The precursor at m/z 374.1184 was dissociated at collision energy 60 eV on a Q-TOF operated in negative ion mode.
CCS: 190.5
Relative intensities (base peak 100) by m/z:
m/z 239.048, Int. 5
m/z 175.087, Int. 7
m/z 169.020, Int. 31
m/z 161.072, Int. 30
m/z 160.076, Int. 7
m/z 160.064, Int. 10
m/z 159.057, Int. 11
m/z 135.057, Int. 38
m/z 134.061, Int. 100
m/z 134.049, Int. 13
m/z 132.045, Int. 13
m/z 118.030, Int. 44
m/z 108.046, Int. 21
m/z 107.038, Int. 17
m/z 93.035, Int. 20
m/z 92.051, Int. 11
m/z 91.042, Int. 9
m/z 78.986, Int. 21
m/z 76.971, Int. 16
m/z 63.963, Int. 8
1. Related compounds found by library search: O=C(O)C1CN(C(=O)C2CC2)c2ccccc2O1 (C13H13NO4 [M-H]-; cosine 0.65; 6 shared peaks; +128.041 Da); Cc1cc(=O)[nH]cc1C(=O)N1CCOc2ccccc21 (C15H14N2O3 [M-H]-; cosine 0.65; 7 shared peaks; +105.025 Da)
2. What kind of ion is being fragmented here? [M-H]-
3. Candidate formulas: C18H18F5NO2 (-0.2 ppm), C18H21N3O4S (+1.1 ppm), C15H28ClF2NOS2 (-3.2 ppm); 102 CHNOPSFCl formulas within 10 ppm
4. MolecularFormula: C18H21N3O4S
5. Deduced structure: CS(=O)(=O)Nc1cccc(C(=O)N2CCN(c3ccccc3O)CC2)c1
